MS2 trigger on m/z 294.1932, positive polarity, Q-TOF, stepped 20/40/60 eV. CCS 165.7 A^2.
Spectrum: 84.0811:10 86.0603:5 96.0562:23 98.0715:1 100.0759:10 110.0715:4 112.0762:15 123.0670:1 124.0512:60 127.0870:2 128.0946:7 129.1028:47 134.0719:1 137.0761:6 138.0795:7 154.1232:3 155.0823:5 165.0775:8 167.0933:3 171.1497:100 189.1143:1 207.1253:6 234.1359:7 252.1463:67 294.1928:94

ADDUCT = [M+H]+
NEUTRAL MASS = 293.1852
PRECURSOR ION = C14H24N5O2+
FRAGMENTS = 252.1463 C11H18N5O2+; 171.1497 C9H19N2O+; 129.1028 C6H13N2O+; 124.0512 C5H6N3O+; 96.0562 C4H6N3+
DIAGNOSTIC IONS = 100.0759 = methylene-morpholinium
FORMULA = C14H23N5O2
RDBE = 6
GROUPS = amide, tertiary amine, morpholine, pyrrolidine
SMILES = C1C(N2CCOCC2)CC(C)N1C(=O)Cc1nc(C)n[nH]1
NAME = 2-(3-methyl-1H-1,2,4-triazol-5-yl)-1-[2-methyl-4-(morpholin-4-yl)pyrrolidin-1-yl]ethan-1-one
